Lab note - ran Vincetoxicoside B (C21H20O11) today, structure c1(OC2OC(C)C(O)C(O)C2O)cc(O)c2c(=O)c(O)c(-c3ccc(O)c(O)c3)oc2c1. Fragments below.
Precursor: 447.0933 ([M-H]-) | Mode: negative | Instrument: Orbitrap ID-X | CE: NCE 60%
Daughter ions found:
# minor [up to 5%]
83.0138 [C4H3O2-] 65.0031 [C4HO-] 169.0142 273.0413 [C14H9O6-] 229.0514 164.0115 [C8H4O4-] 255.0300 [C14H7O5-] 271.0241 [C14H7O6-]
# intermediate [5 to 30%]
121.0295 107.0139 [C6H3O2-] 178.9990
# dominant [over 30%]
151.0038 [C7H3O4-] 300.0284 [C15H8O7-] 301.0362 [C15H9O7-]
